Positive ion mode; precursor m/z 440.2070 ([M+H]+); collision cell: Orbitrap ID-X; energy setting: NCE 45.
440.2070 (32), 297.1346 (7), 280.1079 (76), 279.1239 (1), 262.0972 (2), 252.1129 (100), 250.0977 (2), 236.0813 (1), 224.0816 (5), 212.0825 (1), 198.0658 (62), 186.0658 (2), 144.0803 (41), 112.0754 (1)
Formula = C26H25N5O2
Fragments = 297.1346 C16H17N4O2+, 280.1079 C16H14N3O2+, 252.1129 C15H14N3O+, 224.0816 C13H10N3O+, 198.0658 C11H8N3O+, 144.0803 C10H10N+
Groups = amide; benzene ring; indole; piperidine; furan; pyrimidine
Smiles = O=C(NCCc1c[nH]c2ccccc12)C1CCN(c2ncnc3c2oc2ccccc23)CC1
